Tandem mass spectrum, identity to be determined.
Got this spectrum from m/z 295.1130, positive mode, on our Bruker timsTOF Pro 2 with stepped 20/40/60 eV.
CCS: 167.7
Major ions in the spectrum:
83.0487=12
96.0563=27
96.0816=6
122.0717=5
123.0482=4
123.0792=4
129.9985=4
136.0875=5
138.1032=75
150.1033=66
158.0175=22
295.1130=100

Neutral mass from [M+H]+: 295.1130 - 1.0073 = 294.1057 Da.
36 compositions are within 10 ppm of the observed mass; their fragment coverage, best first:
C10H17F2N4O2P 0.0 ppm, 95%
C9H13F3N6O2 +1.8 ppm, 95%
C14H16ClFN4 +3.3 ppm, 95%
Equal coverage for C14H16ClFN4 and C9H13F3N6O2 in the MS/MS; the formula we report is C14H16ClFN4 (+3.3 ppm, RDBE 8).
Which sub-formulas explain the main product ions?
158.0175 C7H6ClFN+, loss of C7H11N3
150.1033 C8H12N3+, loss of C6H5ClFN
138.1032 C7H12N3+, loss of C7H5ClFN
136.0875 C7H10N3+, loss of C7H7ClFN
123.0792 C6H9N3+, loss of C8H8ClFN
123.0482 C7H6FN+, loss of C7H11ClN3
122.0717 C6H8N3+, loss of C8H9ClFN
96.0563 C4H6N3+, loss of C10H11ClFN
83.0487 C3H5N3+, loss of C11H12ClFN
Fragmentation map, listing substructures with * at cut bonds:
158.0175 *CNc1ccc(F)c(Cl)c1
150.1033 *Cc1nnc2n1CCCCC2
138.1032 *c1nnc2n1CCCCC2
136.0875 *c1nnc2n1CCCCC2
Compound: N(Cc1nnc2n1CCCCC2)c1ccc(F)c(Cl)c1; Formula: C14H16ClFN4
